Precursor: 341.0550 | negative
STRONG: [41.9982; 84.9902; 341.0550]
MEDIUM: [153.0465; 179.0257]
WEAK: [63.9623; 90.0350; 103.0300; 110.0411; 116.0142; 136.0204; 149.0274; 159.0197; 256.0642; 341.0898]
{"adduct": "[M-H]-", "neutral_mass": "342.0628", "candidate_formulas": "C21H11FN2S (-1.2 ppm), C15H10F4N2O3 (-1.4 ppm), C8H10F4N8OS (-3.4 ppm), C8H16ClF4N4O2P (-3.7 ppm); 62 CHNOPSFCl formulas within 5 ppm", "formula": "C15H10F4N2O3", "smiles": "NC(=O)c1cc(NC(=O)c2ccccc2OC(F)(F)F)ccc1F", "instrument": "Orbitrap ID-X, MSn scans merged into one pseudo-MS2", "collision_energy": "stepped or merged NCE 20/30/40/60"}
